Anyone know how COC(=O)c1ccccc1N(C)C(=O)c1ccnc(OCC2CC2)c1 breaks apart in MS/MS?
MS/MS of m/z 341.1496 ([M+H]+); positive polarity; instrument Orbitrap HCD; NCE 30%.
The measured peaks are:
309.1232 <34> <C18H17N2O3+>; 287.1026 <167> <C15H15N2O4+>; 255.0762 <999> <C14H11N2O3+>; 176.0705 <51> <C10H10NO2+>; 148.0755 <20> <C9H10NO+>; 134.0599 <21> <C8H8NO+>; 122.0234 <197> <C6H4NO2+>; 55.0541 <72> <C4H7+>
